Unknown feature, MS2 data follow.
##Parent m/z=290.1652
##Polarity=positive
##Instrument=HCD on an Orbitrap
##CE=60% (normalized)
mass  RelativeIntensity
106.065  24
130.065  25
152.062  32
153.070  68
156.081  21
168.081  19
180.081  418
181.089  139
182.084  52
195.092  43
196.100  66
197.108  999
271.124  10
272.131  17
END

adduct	[M+H]+
neutral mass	289.1579
fragments	197.108 C13H13N2+, 196.100 C13H12N2+, 195.092 C13H11N2+, 181.089 C13H11N+, 180.081 C13H10N+
formula	C19H19N3
rdbe	12
class	Triphenyl compounds
smiles	Nc1ccc(C(c2ccc(N)cc2)c2ccc(N)cc2)cc1
